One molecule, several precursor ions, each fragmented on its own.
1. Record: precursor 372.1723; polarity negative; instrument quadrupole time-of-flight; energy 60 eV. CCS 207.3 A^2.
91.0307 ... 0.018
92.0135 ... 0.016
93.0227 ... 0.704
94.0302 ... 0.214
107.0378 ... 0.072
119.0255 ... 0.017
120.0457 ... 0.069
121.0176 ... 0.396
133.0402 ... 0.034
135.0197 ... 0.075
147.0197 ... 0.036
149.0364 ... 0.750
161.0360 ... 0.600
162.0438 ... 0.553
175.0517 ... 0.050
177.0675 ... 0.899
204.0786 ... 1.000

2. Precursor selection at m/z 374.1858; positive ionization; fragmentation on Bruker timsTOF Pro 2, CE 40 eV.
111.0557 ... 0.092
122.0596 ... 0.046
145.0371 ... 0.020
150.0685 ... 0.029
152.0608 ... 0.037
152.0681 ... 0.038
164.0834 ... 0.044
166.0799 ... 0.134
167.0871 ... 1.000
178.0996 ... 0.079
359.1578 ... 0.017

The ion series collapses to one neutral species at 373.1796 from 372.1723 as [M-H]-, 373.1785 from 374.1858 as [M+H]+.
Proposed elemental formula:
C23H23N3O2
Label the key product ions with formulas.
from the [M-H]- precursor, 204.0786 C10H10N3O2-; 177.0675 C9H9N2O2-; 161.0360 C8H5N2O2-; 149.0364 C7H5N2O2-; 93.0227 C5H3NO-
2D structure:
O=C(c1ccc(O)nc1)N1CCN(C(c2ccccc2)c2ccccc2)CC1
